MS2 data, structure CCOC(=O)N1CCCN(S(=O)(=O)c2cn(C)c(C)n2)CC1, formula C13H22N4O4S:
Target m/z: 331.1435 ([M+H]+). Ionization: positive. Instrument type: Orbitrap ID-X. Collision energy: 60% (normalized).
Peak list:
42.0336 64 C2H4N+
54.0335 7 C3H4N+
70.0648 12 C4H8N+
74.0055 7 C2H4NS+
95.0600 28 C5H7N2+
97.0757 11 C5H9N2+
101.0164 10 C3H5N2S+
123.0550 27 C6H7N2O+
126.0785 7 C6H10N2O+
141.0656 92 C6H9N2O2+
177.0328 100 C5H9N2O3S+
285.1023 10 C11H17N4O3S+
